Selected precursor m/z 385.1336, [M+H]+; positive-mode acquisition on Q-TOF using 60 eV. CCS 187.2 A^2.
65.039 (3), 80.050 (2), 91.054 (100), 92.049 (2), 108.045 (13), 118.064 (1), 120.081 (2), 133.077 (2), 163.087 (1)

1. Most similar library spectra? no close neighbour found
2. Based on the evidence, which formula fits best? C19H20N4O3S
3. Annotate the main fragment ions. 108.045 C6H6NO+, 91.054 C7H7+
4. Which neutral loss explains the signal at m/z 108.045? C13H15N3O2S
5. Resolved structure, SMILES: O=S(=O)(NC1CCOC1c1cccnc1)c1cnn(Cc2ccccc2)c1
